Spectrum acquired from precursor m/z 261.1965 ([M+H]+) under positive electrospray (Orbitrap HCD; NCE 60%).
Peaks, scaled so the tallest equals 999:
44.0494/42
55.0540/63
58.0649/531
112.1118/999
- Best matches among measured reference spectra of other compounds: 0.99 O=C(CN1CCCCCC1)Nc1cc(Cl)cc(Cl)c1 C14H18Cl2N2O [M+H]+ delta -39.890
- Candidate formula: C16H24N2O
- Assign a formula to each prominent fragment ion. 112.1118 C7H14N+, 58.0649 C3H8N+, 55.0540 C4H7+, 44.0494 C2H6N+
- How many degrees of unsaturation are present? 6
- Exam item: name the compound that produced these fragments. Pincainide
- Predicted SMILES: C(=O)(CN1CCCCCC1)Nc1c(C)cccc1C
